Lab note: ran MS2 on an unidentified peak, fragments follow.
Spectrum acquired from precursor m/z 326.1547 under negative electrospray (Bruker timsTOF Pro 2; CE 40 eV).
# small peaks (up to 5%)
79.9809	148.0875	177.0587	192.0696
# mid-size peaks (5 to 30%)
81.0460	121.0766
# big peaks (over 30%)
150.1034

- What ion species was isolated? [M-H]-
- Identify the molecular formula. C15H25N3O3S
- Give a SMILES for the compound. CC1(C)CCOC1CS(=O)(=O)N1CCCC(c2ccn[nH]2)C1
